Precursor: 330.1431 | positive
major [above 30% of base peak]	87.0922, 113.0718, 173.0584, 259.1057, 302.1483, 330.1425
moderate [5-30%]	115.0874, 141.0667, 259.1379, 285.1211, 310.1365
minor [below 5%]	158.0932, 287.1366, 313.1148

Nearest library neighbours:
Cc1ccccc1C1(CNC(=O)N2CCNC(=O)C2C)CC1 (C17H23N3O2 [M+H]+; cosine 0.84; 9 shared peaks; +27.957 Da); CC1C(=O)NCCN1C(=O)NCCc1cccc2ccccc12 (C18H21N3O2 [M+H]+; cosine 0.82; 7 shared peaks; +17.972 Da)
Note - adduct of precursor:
[M+H]+
So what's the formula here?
C15H18F3N3O2
Parent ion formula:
C15H19F3N3O2+
Assign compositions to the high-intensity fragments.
173.0584 C9H8F3+, 113.0718 C5H9N2O+, 87.0922 C4H11N2+
What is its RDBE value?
7
Write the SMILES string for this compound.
Cc1cc(C(F)(F)F)ccc1CNC(=O)N1CCNC(=O)C1C
Instrument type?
Bruker timsTOF Pro 2
Energy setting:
20 eV
Collision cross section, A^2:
177.7
